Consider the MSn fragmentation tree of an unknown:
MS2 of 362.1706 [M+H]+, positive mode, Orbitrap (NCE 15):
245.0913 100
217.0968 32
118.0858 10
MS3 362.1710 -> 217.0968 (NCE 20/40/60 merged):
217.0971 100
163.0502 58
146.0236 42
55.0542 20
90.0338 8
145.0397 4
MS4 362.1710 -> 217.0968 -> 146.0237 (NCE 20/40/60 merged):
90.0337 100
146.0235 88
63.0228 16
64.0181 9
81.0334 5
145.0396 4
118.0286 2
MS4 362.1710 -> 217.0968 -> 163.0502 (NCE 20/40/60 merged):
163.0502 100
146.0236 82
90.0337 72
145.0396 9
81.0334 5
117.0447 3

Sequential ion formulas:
C18H24N3O5+ -(C6H11NO3)-> C12H13N2O2+ -(C4H9N)-> C8H4NO2+
C18H24N3O5+ -(C6H11NO3)-> C12H13N2O2+ -(C4H6)-> C8H7N2O2+
Formula: C18H23N3O5
Give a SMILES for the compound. CC(C)C(NC(=O)C(C(C)C)n1c(=O)[nH]c2ccccc2c1=O)C(=O)O
